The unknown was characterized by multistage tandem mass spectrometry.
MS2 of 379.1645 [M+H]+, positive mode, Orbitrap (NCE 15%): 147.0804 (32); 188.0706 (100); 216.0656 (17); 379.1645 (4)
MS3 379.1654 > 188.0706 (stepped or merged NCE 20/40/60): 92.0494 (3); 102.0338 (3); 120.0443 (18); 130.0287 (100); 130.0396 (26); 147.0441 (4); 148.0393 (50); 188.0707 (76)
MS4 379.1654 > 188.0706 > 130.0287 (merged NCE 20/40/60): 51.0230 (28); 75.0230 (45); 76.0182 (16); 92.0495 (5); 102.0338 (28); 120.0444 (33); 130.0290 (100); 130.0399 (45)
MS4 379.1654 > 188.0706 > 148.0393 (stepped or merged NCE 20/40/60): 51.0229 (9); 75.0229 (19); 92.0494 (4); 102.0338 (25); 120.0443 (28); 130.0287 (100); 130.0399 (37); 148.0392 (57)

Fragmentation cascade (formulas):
C22H23N2O4+ -(C11H13NO2)-> C11H10NO2+ -(C3H6O)-> C8H4NO+
C22H23N2O4+ -(C11H13NO2)-> C11H10NO2+ -(C3H4)-> C8H6NO2+
{"formula": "C22H22N2O4", "smiles": "CC(C)(C(=O)NCc1cccc2c1CCOC2)N1C(=O)c2ccccc2C1=O"}
